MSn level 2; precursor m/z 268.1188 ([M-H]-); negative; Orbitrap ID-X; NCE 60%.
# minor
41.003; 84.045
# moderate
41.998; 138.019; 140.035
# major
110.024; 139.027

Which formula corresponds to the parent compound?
C13H19NO5
Which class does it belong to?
Pyridines and derivatives / Hydropyridines
Structure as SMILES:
O(C)C(O)(CC(C)C)C1Oc2cc(C)[nH]c(=O)c2O1
What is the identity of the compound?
2-(1-hydroxy-1-methoxy-3-methylbutyl)-6-methyl-5H-[1,3]dioxolo[4,5-c]pyridin-4-one
